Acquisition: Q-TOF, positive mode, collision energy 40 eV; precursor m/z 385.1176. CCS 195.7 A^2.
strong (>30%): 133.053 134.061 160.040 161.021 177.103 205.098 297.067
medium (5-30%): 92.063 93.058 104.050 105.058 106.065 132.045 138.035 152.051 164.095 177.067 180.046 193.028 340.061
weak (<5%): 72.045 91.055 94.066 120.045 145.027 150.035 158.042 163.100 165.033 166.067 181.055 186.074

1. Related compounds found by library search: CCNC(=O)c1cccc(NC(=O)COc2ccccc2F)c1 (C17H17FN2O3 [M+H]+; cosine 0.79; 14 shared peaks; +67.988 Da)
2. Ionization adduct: [M+H]+
3. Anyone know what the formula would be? C18H16F4N2O3
4. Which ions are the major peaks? 297.067 C16H10FN2O3+; 177.103 C10H13N2O+; 161.021 C7H4F3O+; 160.040 C9H6NO2+; 134.061 C8H8NO+; 133.053 C8H7NO+; 106.065 C7H8N+; 105.058 C7H7N+
5. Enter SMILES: CCNC(=O)c1cccc(NC(=O)COc2ccc(C(F)(F)F)cc2F)c1
6. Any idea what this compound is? N-ethyl-3-{2-[2-fluoro-4-(trifluoromethyl)phenoxy]acetamido}benzamide
